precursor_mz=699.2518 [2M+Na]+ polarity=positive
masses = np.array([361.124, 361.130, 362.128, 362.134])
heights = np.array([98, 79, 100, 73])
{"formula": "C16H22N2O4S", "instrument": "Bruker timsTOF Pro 2", "collision_energy": "20 eV", "ccs": "248.2"}
